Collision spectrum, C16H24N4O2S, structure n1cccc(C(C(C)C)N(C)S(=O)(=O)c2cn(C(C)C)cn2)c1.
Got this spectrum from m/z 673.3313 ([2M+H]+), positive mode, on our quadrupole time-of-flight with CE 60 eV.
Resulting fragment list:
strong (>30%): 134.0972 [C9H12N+] 204.0809
medium (5-30%): 92.0501 [C6H6N+] 162.0344 173.0392
weak (<5%): 130.9908 [C3H3N2O2S+]
CCS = 253.4
